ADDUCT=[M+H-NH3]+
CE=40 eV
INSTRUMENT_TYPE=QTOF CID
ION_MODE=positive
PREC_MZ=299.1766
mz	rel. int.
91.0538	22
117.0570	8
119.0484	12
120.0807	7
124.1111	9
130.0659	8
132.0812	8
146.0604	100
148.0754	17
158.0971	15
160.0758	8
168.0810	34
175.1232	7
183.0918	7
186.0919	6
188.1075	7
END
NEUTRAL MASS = 315.1947
FRAGMENTS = 148.0754 C9H10NO+, 146.0604 C9H8NO+, 124.1111 C8H14N+, 119.0484 C8H7O+, 91.0538 C7H7+
FORMULA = C18H25N3O2
RDBE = 8
GROUPS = amide, aniline nitrogen, benzene ring
SMILES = Cc1cccc(NCC(=O)N(C2CCCC2)C2CC2)c1C(N)=O
